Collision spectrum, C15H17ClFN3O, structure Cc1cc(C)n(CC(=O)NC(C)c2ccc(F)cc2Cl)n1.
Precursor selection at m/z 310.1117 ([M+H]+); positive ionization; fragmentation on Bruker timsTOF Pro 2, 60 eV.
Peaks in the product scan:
68.050(2) / 74.015(4) / 75.023(19) / 82.066(2) / 95.030(7) / 101.039(100) / 102.046(35) / 109.077(14) / 121.045(29) / 122.053(15) / 129.045(6) / 137.016(13) / 157.022(11)
Collision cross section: 173.6
